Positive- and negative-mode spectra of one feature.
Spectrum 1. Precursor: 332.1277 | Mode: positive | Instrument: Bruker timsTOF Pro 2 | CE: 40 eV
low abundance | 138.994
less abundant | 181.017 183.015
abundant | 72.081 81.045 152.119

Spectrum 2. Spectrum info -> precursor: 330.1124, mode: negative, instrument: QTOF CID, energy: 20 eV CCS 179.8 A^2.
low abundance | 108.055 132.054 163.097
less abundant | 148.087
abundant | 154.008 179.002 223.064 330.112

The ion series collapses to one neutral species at 331.1204 from 332.1277 as [M+H]+, 331.1197 from 330.1124 as [M-H]-.
Formula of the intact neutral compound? C16H18ClN5O
Main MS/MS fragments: from the [M-H]- precursor, 132.054 C7H6N3-; 108.055 C5H6N3-
Elucidated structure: CC(C)N(Cc1c[nH]cn1)Cc1nnc(-c2ccccc2Cl)o1
